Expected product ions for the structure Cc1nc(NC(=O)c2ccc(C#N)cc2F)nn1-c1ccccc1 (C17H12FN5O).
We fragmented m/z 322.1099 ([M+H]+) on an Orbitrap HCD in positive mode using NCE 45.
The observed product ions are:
idx,mz,I
1,65.038,2.4
2,77.038,2.4
3,89.038,6.9
4,95.049,9.1
5,105.045,4.3
6,117.045,14.4
7,148.019,15.5
8,304.099,100.0
